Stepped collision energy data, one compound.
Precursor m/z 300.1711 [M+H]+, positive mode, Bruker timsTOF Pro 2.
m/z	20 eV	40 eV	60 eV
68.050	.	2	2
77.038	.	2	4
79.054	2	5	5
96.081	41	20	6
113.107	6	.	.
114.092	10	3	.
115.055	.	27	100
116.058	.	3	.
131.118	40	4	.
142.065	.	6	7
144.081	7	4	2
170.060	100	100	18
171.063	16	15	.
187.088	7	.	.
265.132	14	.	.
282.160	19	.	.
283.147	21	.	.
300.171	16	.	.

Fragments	283.147 C17H19N2O2+, 282.160 C17H20N3O+, 265.132 C17H17N2O+, 170.060 C11H8NO+, 131.118 C6H15N2O+, 114.092 C6H12NO+, 96.081 C6H10N+
Formula	C17H21N3O2
Smiles	NC1CC(O)C(CNC(=O)c2ccc(-c3ccccc3)[nH]2)C1
